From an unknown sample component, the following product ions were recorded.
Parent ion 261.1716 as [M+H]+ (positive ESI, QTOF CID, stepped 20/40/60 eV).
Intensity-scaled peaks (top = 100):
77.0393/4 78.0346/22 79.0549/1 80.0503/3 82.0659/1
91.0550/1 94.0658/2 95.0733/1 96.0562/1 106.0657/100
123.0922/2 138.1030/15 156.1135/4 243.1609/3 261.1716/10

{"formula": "C14H20N4O", "smiles": "CC(c1ccccn1)n1cc(CC(O)C(C)C)nn1"}
